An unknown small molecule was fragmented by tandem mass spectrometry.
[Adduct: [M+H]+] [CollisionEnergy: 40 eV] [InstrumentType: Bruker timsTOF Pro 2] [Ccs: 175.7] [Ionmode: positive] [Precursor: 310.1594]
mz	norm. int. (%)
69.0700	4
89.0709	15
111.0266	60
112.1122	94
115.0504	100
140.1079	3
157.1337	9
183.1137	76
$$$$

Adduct [M+H]+ -> M = 310.1594 - 1.0073 = 309.1521 Da
Against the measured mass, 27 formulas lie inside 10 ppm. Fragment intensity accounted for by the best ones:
C12H24FN3O3S -0.4 ppm, 99%
C15H23N3O2S +3.3 ppm, 99%
C12H19N7O3 -9.1 ppm, 83%
Parsimony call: C15H23N3O2S (+3.3 ppm, RDBE 6) beats C12H24FN3O3S, which covers the fragments equally but needs more heteroatom kinds.
Annotated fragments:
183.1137 C9H15N2O2+, loss of C6H9NS
157.1337 C8H17N2O+, loss of C7H7NOS
115.0504 C4H7N2O2+, loss of C11H17NS
112.1122 C7H14N+, loss of C8H10N2O2S
111.0266 C6H7S+, loss of C9H17N3O2
89.0709 C3H9N2O+, loss of C12H15NOS
69.0700 C5H9+, loss of C10H15N3O2S
Annotated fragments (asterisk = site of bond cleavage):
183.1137 *C(=O)NC(=O)CN(C)C1CCCC1
157.1337 *NC(=O)CN(C)C1CCCC1
112.1122 *CN(C)C1CCCC1
111.0266 *CCc1cccs1
Matched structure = 1-{2-[cyclopentyl(methyl)amino]acetyl}-3-[2-(thiophen-2-yl)ethyl]urea, C15H23N3O2S, CN(CC(=O)NC(=O)NCCc1cccs1)C1CCCC1
